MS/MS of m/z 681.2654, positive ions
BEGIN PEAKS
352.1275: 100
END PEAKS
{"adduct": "[2M+Na]+", "formula": "C17H19N3O4", "instrument": "Bruker timsTOF Pro 2", "collision_energy": "stepped 20/40/60 eV", "ccs": "254.5"}
